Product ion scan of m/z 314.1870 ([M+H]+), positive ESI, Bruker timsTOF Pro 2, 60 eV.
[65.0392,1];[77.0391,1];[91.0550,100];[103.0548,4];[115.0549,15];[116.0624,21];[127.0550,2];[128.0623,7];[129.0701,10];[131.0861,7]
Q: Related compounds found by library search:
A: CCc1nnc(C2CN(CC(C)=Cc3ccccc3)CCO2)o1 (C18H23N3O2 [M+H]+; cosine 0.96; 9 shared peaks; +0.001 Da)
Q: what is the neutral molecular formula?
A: C18H23N3O2
Q: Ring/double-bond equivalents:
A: 9
Q: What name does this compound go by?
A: (2R,6R)-2-methyl-6-(5-methyl-1,3,4-oxadiazol-2-yl)-4-(4-phenylbut-3-en-1-yl)morpholine
Q: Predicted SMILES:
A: Cc1nnc(C2CN(CCC=Cc3ccccc3)CC(C)O2)o1
